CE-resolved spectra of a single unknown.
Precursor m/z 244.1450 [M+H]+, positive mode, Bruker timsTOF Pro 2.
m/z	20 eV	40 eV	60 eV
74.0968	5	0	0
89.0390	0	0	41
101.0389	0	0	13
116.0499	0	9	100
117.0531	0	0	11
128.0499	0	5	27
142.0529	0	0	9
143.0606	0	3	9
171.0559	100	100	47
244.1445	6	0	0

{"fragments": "171.0559 C10H7N2O+; 128.0499 C9H6N+", "formula": "C14H17N3O", "smiles": "CCN(CC)C(=O)Nc1cnc2ccccc2c1", "name": "3,3-diethyl-1-(quinolin-3-yl)urea"}
